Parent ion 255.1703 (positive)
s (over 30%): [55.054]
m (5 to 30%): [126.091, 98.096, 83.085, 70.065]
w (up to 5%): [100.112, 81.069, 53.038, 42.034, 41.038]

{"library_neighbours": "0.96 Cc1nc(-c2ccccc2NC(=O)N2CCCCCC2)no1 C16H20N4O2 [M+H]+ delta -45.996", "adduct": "[M+H]+", "formula": "C13H22N2O3", "fragments": "126.091 C7H12NO+; 98.096 C6H12N+; 83.085 C6H11+; 81.069 C6H9+; 70.065 C4H8N+; 55.054 C4H7+", "smiles": "CC1CCCCN1C(=O)N(CCC(=O)O)C1CC1", "instrument": "Orbitrap ID-X", "collision_energy": "NCE 60"}
